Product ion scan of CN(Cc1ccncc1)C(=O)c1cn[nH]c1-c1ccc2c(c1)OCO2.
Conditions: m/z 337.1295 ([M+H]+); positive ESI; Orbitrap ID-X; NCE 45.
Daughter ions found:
44.0493 3 C2H6N+
80.0491 16 C5H6N+
94.0647 3 C6H8N+
108.0678 2 C6H8N2+
121.0756 100 C7H9N2+
122.0835 3 C7H10N2+
123.0913 12 C7H11N2+
157.0392 9 C9H5N2O+
185.0342 18 C10H5N2O2+
189.0656 2 C10H9N2O2+
203.0449 6 C10H7N2O3+
215.0449 34 C11H7N2O3+
